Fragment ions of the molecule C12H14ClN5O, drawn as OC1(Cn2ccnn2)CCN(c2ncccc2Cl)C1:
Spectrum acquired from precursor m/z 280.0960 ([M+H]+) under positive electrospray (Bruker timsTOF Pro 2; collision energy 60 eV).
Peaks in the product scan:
165.0226 5
157.0767 4
153.0218 6
151.0185 6
141.0218 21
114.0107 5
111.9952 100
105.0452 9
80.0501 4
78.0344 10
76.0187 25
75.0108 4
